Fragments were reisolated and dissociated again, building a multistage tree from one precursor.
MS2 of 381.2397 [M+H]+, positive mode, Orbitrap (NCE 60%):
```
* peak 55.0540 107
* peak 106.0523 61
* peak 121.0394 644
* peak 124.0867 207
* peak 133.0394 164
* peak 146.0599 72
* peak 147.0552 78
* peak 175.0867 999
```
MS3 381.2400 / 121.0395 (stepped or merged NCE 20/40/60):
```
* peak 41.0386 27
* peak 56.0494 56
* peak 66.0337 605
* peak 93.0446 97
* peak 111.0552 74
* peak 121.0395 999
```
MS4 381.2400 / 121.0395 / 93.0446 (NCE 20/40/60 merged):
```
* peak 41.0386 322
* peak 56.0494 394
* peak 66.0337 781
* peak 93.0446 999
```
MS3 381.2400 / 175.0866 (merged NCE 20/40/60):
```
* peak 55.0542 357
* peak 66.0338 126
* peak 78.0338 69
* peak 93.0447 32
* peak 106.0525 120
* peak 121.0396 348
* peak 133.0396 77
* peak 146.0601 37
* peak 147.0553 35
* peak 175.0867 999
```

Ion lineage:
C21H29N6O+, minus C15H24N4 gives C6H5N2O+, minus CO gives C5H5N2+
C21H29N6O+, minus C11H18N4 gives C10H11N2O+
Q: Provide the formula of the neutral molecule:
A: C21H28N6O
Q: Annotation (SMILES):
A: O=C(c1ccc(NCC2CC2)nc1)N1CCCCC1c1nnc2n1CCCC2
